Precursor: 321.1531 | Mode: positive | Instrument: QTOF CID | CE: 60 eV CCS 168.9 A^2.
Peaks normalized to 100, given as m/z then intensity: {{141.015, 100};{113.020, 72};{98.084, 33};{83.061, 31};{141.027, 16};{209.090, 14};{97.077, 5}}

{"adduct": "[M+H]+", "formula": "C16H18F2N4O", "smiles": "CN1CCN(C(=O)c2ccc(F)c(F)c2)CC1c1nccn1C"}
